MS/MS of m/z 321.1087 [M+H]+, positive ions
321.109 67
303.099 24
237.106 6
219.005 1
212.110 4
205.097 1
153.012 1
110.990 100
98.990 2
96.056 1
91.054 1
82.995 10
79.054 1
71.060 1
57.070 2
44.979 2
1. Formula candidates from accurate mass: C16H20N2OS2 (-0.9 ppm), C9H22Cl2N4O4 (-1.2 ppm), C12H23ClF2O3S (-3.2 ppm), C9H17FN8S2 (+3.9 ppm); 35 CHNOPSFCl formulas within 5 ppm
2. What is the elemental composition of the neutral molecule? C16H20N2OS2
3. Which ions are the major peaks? 303.099 C16H19N2S2+; 237.106 C12H17N2OS+; 110.990 C5H3OS+; 82.995 C4H3S+
4. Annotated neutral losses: H2O (water) to 303.099
5. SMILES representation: CC(C)(C)C1CCc2nc(NC(=O)c3cccs3)sc2C1
6. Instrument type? Orbitrap ID-X, MSn scans merged into one pseudo-MS2
7. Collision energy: stepped or merged NCE 20/40/45/60
